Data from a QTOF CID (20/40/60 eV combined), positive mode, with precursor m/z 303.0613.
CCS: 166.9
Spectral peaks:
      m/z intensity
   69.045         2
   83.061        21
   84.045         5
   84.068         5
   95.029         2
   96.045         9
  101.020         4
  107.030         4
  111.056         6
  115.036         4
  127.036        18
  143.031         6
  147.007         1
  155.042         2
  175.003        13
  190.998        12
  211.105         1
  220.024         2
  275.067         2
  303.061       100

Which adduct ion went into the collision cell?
[M+H]+
Which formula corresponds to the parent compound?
C12H12F2N2O3S
Top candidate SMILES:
Cc1cc(F)c(S(=O)(=O)NCc2ocnc2C)cc1F
Name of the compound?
2,5-difluoro-4-methyl-N-[(4-methyl-1,3-oxazol-5-yl)methyl]benzene-1-sulfonamide
